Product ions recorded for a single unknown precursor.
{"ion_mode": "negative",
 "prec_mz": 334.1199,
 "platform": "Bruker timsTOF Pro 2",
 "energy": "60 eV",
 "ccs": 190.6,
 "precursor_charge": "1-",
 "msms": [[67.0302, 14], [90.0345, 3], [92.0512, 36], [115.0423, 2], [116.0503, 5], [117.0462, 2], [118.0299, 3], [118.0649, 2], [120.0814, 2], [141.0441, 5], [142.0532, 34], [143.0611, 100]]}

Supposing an [M-H]- ion, M works out to 334.1199 + 1.0073 = 335.1272 Da.
formula_candidates=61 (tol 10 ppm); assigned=C19H17N3O3; error=+0.6 ppm; rdbe=13
Consistent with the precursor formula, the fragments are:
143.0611 C9H7N2-, loss of C10H9NO3
142.0532 C9H6N2-, loss of C10H10NO3
141.0441 C9H5N2-, loss of C10H11NO3
118.0299 C7H4NO-, loss of C12H12N2O2
116.0503 C8H6N-, loss of C11H10N2O3
92.0512 C6H6N-, loss of C13H10N2O3
90.0345 C6H4N-, loss of C13H12N2O3
67.0302 C3H3N2-, loss of C16H13NO3
Note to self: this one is O=C(O)CCc1ccc(NC(=O)c2ccc(-n3ccnc3)cc2)cc1, C19H17N3O3.
